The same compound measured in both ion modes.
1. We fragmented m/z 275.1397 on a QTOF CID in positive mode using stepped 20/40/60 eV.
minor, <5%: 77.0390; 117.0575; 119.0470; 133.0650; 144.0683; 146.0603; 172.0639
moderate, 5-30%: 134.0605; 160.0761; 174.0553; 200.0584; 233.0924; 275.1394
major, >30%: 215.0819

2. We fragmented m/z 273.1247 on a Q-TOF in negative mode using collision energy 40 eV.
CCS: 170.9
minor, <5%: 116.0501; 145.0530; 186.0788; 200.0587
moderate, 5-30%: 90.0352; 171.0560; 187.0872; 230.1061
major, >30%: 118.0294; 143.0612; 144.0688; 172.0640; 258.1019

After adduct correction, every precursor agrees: 274.1324 from 275.1397 as [M+H]+, 274.1320 from 273.1247 as [M-H]-.
{"formula": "C15H18N2O3", "fragments": "from the [M+H]+ precursor, 233.0924 C12H13N2O3+; 215.0819 C12H11N2O2+; 200.0584 C11H8N2O2+; 172.0639 C10H8N2O+; 144.0683 C9H8N2+", "smiles": "CCCOC(=O)c1nc(-c2cccc(OC)c2)[nH]c1C"}
